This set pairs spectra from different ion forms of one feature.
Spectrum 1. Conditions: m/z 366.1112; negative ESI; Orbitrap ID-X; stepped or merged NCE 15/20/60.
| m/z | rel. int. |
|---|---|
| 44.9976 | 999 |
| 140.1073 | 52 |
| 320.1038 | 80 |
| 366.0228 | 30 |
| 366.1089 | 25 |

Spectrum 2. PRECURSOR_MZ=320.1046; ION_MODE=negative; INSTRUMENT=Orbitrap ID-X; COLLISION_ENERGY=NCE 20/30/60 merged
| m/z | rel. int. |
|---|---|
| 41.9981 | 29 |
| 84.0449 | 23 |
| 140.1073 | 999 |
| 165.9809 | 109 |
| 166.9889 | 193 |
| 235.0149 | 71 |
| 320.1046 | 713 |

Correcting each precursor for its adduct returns 321.1130 from 366.1112 as [M+HCOO]-, 321.1119 from 320.1046 as [M-H]-.
- Formula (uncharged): C13H18F3N3OS
- What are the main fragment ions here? from the [M+HCOO]- precursor, 320.1038 C13H17F3N3OS-
- What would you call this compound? N-tert-butyl-1-[4-(trifluoromethyl)-1,3-thiazol-2-yl]pyrrolidine-3-carboxamide
- Annotated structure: CC(C)(C)NC(=O)C1CCN(c2nc(C(F)(F)F)cs2)C1
